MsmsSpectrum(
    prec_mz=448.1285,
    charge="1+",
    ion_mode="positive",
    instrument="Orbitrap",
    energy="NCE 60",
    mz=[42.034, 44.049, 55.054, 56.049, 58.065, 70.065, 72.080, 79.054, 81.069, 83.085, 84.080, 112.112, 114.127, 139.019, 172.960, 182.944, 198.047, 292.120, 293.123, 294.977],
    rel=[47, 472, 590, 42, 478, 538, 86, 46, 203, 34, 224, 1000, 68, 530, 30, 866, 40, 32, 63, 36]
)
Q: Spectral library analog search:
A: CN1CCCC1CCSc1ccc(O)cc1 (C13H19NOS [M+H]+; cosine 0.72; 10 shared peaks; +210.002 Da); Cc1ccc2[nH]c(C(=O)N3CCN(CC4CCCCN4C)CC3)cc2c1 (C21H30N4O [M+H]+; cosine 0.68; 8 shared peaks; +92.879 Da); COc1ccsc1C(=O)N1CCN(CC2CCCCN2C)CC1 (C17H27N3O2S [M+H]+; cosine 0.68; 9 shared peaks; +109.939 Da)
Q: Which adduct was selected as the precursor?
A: [M+H]+
Q: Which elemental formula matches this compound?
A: C23H27BrFNO2
Q: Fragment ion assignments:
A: 182.944 C7H4BrO+, 139.019 C7H4FO2+, 112.112 C7H14N+, 70.065 C4H8N+, 55.054 C4H7+
Q: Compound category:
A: Benzenoids > Benzene and substituted derivatives > Benzophenones
Q: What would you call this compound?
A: Ro 48-8071
Q: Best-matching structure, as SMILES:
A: C=CCN(C)CCCCCCOc1ccc(C(=O)c2ccc(Br)cc2)c(F)c1
